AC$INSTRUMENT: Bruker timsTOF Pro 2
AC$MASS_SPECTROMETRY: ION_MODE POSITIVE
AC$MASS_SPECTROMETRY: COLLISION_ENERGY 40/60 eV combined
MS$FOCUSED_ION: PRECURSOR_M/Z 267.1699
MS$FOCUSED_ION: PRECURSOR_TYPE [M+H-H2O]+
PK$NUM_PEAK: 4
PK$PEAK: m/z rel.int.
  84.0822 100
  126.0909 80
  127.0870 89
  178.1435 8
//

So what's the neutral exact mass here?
284.1736
Which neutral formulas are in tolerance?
C12H26F2N2OS (-0.7 ppm), C14H24N2O4 (-1.5 ppm), C14H27ClF2O (+4.7 ppm), C17H26ClF (+8.7 ppm); 13 CHNOPSFCl formulas within 10 ppm
Based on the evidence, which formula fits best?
C14H24N2O4
Annotated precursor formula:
C14H23N2O3+
Annotate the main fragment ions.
127.0870 C6H11N2O+, 126.0909 C7H12NO+, 84.0822 C5H10N+
Any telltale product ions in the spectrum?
84.0822 = tetrahydropyridinium (piperidine type)
What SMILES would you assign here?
CC(=O)NC1CCCN(C(=O)CC(C)(C)CC(=O)O)C1
